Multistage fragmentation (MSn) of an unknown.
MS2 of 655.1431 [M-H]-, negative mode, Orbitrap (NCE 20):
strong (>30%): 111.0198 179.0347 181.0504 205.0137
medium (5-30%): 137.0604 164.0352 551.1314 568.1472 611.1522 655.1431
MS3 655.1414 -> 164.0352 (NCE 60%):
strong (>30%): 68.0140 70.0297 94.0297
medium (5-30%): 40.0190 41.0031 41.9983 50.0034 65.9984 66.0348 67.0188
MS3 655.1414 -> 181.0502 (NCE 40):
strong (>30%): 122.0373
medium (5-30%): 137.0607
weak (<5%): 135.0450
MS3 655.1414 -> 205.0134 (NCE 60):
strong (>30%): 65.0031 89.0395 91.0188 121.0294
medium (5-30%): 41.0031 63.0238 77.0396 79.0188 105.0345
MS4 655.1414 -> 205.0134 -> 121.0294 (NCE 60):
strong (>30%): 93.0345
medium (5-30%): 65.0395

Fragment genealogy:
C30H27N2O15- -(C21H18N2O11)-> C9H9O4-
C30H27N2O15- -(C20H22N2O10)-> C10H5O5- -(C3O3)-> C7H5O2-
1. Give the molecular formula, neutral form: C30H28N2O15
2. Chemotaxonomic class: Pyrimidine nucleosides
3. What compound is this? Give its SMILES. C=C(Oc1cc(C(=O)OCC2OC(n3ccc(=O)[nH]c3=O)C(OC(C)=O)C2OC(=O)c2c(C)cc(O)cc2OC)ccc1O)C(=O)O
